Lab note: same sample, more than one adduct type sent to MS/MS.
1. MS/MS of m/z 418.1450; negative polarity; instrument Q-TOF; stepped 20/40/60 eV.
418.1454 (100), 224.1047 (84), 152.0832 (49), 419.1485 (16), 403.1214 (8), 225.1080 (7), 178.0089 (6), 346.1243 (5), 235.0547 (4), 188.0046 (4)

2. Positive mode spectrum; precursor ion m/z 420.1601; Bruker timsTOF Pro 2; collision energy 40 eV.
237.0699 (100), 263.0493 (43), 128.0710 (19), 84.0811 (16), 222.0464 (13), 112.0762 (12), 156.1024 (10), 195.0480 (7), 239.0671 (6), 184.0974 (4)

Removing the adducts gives 419.1523 from 418.1450 as [M-H]-; 419.1528 from 420.1601 as [M+H]+.
Formula	C20H25N3O5S
Fragments	from the [M-H]- precursor, 403.1214 C19H21N3O5S-; 346.1243 C17H20N3O3S-; 235.0547 C11H11N2O2S-
Smiles	CCOC(=O)N1CCC(C(=O)Nc2nc(-c3ccc(OC)cc3OC)cs2)CC1
